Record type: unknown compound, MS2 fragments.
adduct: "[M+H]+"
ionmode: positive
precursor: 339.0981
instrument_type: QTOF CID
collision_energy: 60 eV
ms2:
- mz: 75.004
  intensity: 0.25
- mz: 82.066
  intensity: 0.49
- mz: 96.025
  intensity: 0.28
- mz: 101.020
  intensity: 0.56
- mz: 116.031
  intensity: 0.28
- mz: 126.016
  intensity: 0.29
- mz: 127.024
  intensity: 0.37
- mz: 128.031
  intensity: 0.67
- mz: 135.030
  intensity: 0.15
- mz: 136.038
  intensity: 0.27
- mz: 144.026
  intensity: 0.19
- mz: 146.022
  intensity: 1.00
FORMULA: C13H17F3N2O3S
SMILES: CCOC1CCCN(S(=O)(=O)c2ccc(C(F)(F)F)nc2)C1
